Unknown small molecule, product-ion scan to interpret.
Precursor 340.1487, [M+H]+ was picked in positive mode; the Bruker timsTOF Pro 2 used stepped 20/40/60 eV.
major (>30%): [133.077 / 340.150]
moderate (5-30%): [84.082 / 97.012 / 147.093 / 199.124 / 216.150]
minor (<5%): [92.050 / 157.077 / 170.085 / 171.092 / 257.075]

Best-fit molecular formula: C19H21N3OS
Inferred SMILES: Cn1c(C2CCCCN2C(=O)Cc2cccs2)nc2ccccc21
What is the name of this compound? 1-[2-(1-methyl-1H-1,3-benzodiazol-2-yl)piperidin-1-yl]-2-(thiophen-2-yl)ethan-1-one
